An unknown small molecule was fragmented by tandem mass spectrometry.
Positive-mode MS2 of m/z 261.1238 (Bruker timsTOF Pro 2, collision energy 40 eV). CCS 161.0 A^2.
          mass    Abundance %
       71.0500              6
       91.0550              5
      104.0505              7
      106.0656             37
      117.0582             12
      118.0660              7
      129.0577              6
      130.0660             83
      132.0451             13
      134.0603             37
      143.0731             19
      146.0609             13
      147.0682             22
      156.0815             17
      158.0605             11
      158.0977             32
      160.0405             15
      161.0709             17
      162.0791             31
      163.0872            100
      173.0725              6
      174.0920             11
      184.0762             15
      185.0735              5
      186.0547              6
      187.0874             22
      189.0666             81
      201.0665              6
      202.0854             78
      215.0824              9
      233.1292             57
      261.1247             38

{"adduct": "[M+H]+", "neutral_mass": "260.1161", "formula": "C14H16N2O3", "groups": "amide; lactam; benzene ring", "smiles": "CN1Cc2c(NC(=O)C3CCCO3)cccc2C1=O"}
